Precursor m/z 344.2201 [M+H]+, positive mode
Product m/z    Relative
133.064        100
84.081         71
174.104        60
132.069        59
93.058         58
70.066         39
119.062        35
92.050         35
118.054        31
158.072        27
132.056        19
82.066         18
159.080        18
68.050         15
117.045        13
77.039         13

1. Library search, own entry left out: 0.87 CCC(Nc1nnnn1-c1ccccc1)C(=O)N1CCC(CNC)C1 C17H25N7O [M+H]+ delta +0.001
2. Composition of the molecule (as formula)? C17H25N7O
3. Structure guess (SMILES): c1cccc(-n2nnnc2NC(CC)C(=O)N2CCCC(NC)C2)c1
4. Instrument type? Bruker timsTOF Pro 2
5. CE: 60 eV
6. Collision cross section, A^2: 181.0
